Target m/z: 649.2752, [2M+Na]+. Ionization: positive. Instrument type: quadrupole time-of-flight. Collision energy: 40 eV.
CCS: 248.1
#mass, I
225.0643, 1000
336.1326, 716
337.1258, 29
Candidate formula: C17H19N3O3. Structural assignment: Cc1cc(C(=O)N2CCCCC2C(=O)O)nn1-c1ccccc1.
